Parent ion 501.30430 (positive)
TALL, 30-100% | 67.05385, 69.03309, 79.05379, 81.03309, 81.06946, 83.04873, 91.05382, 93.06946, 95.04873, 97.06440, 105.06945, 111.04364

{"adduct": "[M+H]+", "formula": "C26H44O9", "fragments": "111.04364 C6H7O2+; 105.06945 C8H9+; 95.04873 C6H7O+; 83.04873 C5H7O+; 69.03309 C4H5O+", "np_class": "Polyketides / Linear polyketides / Open-chain polyketides", "smiles": "CC(=CC(=O)OCCCCCCCCC(=O)O)CC1OCC(CC2OC2C(C)C(C)O)C(O)C1O", "name": "Mupirocin", "main_family": "Pseudomonadaceae", "instrument": "Orbitrap ID-X", "collision_energy": "NCE 60%"}
